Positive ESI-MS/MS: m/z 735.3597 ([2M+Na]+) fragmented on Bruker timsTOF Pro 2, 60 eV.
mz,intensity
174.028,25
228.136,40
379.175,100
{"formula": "C19H24N4O3", "fragments": "379.175 C19H24N4NaO3+, 228.136 C13H19NNaO+, 174.028 C6H5N3NaO2+", "groups": "alcohol; methoxy; urea; benzene ring; piperidine; pyrimidine", "smiles": "COc1nccc(NC(=O)N2CCCC(CO)(Cc3ccccc3)C2)n1"}
